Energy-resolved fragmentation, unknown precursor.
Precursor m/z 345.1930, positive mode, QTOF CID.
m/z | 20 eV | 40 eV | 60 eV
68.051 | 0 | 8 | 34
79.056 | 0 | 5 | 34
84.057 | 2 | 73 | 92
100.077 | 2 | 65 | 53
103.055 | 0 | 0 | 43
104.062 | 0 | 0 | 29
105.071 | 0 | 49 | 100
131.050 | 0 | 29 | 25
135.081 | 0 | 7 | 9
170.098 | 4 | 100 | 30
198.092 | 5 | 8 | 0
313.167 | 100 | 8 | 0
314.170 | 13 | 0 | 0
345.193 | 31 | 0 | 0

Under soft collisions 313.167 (C17H21N4O2+) leads; under hard collisions 105.071 (C8H9+) leads.
{"adduct": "[M+H]+", "formula": "C18H24N4O3", "smiles": "COCc1cccc(CC(=O)N2CC(OC)CC2c2nncn2C)c1"}
